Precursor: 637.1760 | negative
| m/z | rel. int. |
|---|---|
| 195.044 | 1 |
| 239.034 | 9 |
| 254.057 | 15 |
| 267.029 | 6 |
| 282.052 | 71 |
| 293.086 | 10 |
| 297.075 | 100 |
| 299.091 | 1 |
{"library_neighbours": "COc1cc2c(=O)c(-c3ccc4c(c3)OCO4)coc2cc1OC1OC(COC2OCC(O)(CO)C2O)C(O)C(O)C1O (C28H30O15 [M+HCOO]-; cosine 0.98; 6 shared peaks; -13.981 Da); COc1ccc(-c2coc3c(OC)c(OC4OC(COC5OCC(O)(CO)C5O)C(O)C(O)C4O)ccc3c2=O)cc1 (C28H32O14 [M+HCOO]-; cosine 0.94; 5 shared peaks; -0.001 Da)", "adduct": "[M+HCOO]-", "candidate_formulas": "C28H32O14 (-2.4 ppm), C20H33FN2O17 (+2.5 ppm), C34H30ClN4O2P (-2.9 ppm), C26H34Cl2F3N4O2P (+5.0 ppm); 413 CHNOPSFCl formulas within 5 ppm", "formula": "C28H32O14", "precursor_ion": "C29H33O16-", "class": "Isoflavonoids / Isoflavonoid O-glycosides", "np_class": "Shikimates and Phenylpropanoids > Isoflavonoids", "smiles": "O(C)c1cc2c(=O)c(-c3ccc(OC)cc3)coc2cc1OC1OC(COC2OCC(O)(CO)C2O)C(O)C(O)C1O", "reported_from": "Glycosmis pentaphylla", "instrument": "Orbitrap ID-X", "collision_energy": "NCE 15/20/60 merged"}
